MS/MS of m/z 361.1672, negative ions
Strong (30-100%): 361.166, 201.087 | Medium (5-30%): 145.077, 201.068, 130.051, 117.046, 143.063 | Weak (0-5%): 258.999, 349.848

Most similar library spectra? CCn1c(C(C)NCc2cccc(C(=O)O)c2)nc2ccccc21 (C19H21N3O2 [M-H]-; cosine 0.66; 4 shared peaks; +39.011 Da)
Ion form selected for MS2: [M-H]-
Formula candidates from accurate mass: C21H22N4O2 (+0.6 ppm), C21H30OS2 (+1.8 ppm), C13H29ClF2N4OS (+7.2 ppm), C9H28FN8O2PS (-9.1 ppm); 65 CHNOPSFCl formulas within 10 ppm
Give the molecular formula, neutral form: C21H22N4O2
Proposed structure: CCc1nc2ccccc2n1CC(=O)Nc1cccc(C(=O)NC2CC2)c1
Instrument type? Bruker timsTOF Pro 2
Energy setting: 20/40/60 eV combined
Collision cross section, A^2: 216.3
